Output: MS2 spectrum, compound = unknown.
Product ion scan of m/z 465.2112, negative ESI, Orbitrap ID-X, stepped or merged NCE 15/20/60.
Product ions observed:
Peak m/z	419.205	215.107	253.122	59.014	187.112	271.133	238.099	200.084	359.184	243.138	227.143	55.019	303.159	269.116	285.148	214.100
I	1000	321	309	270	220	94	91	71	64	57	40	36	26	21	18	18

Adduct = [M+HCOO]-
Neutral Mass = 420.2148
Fragments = 419.205 C23H31O7-; 253.122 C17H17O2-; 215.107 C14H15O2-; 187.112 C13H15O-; 59.014 C2H3O2-
Diagnostic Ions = 59.014 = acetate or sugar cross-ring ion
Formula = C23H32O7
Rdbe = 8
Class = Lipids and lipid-like molecules > Prenol lipids > Diterpenoids
Smiles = COC(=O)C1(C)CCC(O)C2(C)c3c(O)cc(C(C)C)cc3C(O)C(OC(C)=O)C12
